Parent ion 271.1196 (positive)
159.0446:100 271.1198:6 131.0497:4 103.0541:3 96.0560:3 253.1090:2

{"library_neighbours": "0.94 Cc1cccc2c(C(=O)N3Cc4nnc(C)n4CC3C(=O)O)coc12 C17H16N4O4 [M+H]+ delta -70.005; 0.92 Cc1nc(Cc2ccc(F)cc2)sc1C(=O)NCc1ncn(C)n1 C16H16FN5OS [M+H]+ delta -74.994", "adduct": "[M+H]+", "candidate_formulas": "C14H14N4O2 (+2.4 ppm), C10H22O6S (-5.1 ppm), C9H14F4N4O (+7.2 ppm); 21 CHNOPSFCl formulas within 10 ppm", "formula": "C14H14N4O2", "precursor_ion": "C14H15N4O2+", "smiles": "C#CCOc1ccc(C(=O)NCCc2nnc[nH]2)cc1", "instrument": "Bruker timsTOF Pro 2", "collision_energy": "20 eV", "ccs": "168.7"}
